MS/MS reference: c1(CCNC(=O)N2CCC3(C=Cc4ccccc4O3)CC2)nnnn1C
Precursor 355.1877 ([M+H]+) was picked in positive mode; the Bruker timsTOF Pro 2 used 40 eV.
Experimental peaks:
ABUNDANT (over 30%) at m/z 200.0715 [C12H10NO2+].
LESS ABUNDANT (5 to 30%) at m/z 111.0564 [C5H7N2O+], 144.0577, 154.0732 [C5H8N5O+], 157.0656 [C11H9O+], 173.0974 [C12H13O+], 185.0973 [C13H13O+].
